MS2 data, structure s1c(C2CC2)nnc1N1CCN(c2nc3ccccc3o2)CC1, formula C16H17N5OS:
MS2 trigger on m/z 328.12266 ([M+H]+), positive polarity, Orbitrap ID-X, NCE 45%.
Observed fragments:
68.04933[218] [C4H6N+] | 102.02451[95] | 125.01678[160] [C5H5N2S+] | 161.07101[829] [C9H9N2O+] | 168.05908[999] [C7H10N3S+] | 187.08673[153] [C11H11N2O+] | 194.07484[555] [C9H12N3S+] | 328.12305[198] [C16H18N5OS+]
